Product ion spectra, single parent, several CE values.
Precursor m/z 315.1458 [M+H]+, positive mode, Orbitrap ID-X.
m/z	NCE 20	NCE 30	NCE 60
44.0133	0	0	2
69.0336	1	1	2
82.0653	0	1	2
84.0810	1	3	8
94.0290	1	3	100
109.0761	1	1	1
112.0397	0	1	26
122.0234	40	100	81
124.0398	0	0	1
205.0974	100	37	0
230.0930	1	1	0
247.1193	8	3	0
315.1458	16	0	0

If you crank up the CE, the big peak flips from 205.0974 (C11H13N2O2+) to 94.0290 (C5H4NO+).
Q: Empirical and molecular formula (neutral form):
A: C16H18N4O3
Q: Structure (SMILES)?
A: O=C(c1cncc(O)c1)N1CCCCC1c1noc(C2CC2)n1
